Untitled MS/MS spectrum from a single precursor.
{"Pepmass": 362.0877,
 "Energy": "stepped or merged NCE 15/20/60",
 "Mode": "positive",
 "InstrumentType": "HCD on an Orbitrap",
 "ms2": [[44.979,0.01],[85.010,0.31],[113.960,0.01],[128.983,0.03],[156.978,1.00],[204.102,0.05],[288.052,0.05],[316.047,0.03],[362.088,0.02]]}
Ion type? [M+H]+. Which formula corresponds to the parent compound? C18H19NO3S2. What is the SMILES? CCOC(=O)C1Cc2ccccc2CN1C(=O)c1ccc(SC)s1.
